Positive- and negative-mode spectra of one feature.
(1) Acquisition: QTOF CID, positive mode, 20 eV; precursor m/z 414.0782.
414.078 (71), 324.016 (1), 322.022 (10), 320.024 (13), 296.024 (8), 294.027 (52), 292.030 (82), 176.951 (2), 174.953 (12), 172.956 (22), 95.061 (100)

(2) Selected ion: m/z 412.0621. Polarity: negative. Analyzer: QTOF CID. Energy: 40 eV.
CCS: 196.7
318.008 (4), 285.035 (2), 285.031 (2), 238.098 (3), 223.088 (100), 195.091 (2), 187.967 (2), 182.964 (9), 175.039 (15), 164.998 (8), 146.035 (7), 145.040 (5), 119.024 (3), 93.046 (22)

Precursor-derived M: 413.0709 from 414.0782 as [M+H]+; 413.0694 from 412.0621 as [M-H]-.
- Molecular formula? C21H17Cl2N3O2
- Label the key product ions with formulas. from the [M+H]+ precursor, 320.024 C16H12Cl2NO2+, 292.030 C15H12Cl2NO+, 172.956 C7H3Cl2O+, 95.061 C5H7N2+
- Output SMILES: c1cccc(CC(NC(=O)c2ccc(Cl)cc2Cl)C(=O)Nc2cccnc2)c1
- Identified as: 2-[(2,4-dichlorophenyl)formamido]-3-phenyl-N-(pyridin-3-yl)propanamide
